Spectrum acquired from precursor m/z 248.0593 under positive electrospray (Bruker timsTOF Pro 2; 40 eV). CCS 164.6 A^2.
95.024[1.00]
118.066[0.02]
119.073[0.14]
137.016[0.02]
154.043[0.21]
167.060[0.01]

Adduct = [M+H-CH3OH]+
Neutral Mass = 279.0775
Candidate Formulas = C9H15FN3O4P (-0.7 ppm), C6H13F4N5OS (+2.0 ppm), C13H14ClN3O2 (+2.8 ppm); 31 CHNOPSFCl formulas within 10 ppm
Formula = C13H14ClN3O2
Precursor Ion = C12H11ClN3O+
Fragments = 154.043 C8H9ClN+, 119.073 C8H9N+, 95.024 C4H3N2O+
Groups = amide, methoxy, benzene ring, imidazole, aryl chloride
Smiles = COC(CNC(=O)c1cnc[nH]1)c1cccc(Cl)c1
